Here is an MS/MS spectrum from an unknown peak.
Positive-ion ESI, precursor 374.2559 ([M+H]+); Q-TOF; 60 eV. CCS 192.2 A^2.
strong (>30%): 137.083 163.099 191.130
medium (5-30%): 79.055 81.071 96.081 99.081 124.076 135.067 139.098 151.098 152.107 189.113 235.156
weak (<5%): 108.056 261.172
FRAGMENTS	191.130 C10H15N4+, 163.099 C8H11N4+, 137.083 C6H9N4+, 124.076 C7H10NO+, 81.071 C6H9+
FORMULA	C20H31N5O2
RDBE	8
SMILES	O=C1CCCN1C1CCN(c2nnc(C3CC3)n2CC2CCCCO2)CC1
